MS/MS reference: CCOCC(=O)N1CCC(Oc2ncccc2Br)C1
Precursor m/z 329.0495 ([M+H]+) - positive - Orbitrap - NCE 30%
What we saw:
55.054:3[C4H7+] 59.049:35[C3H7O+] 70.065:10[C4H8N+] 82.065:21[C5H8N+] 84.081:100[C5H10N+] 98.096:6[C6H12N+] 110.060:3[C6H8NO+] 128.070:4[C6H10NO2+] 128.107:15[C7H14NO+] 156.102:38[C8H14NO2+] 173.955:22[C5H5BrNO+] 182.092:5
